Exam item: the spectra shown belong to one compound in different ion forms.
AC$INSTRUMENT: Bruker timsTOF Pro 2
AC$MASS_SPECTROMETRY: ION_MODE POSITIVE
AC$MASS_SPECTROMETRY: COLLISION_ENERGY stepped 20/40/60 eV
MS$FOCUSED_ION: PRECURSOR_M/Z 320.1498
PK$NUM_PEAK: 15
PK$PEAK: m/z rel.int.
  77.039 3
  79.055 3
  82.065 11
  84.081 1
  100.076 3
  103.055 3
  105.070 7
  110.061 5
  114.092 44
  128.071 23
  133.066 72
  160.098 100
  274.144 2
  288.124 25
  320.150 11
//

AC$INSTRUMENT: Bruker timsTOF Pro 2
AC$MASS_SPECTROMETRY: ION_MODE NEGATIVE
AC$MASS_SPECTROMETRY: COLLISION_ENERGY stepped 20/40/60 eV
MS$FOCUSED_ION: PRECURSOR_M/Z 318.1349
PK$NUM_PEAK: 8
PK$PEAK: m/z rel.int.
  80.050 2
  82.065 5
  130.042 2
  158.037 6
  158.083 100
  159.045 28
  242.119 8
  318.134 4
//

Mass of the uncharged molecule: 319.1425 from 320.1498 as [M+H]+, 319.1422 from 318.1349 as [M-H]-.
formula	C17H21NO5
fragments	from the [M+H]+ precursor, 288.124 C16H18NO4+; 160.098 C7H14NO3+; 133.066 C9H9O+; 128.071 C6H10NO2+; 114.092 C6H12NO+
smiles	C1Cc2cc(CC(=O)N3CCCC3(COC)C(=O)O)ccc2O1
name	1-[2-(2,3-dihydro-1-benzofuran-5-yl)acetyl]-2-(methoxymethyl)pyrrolidine-2-carboxylic acid
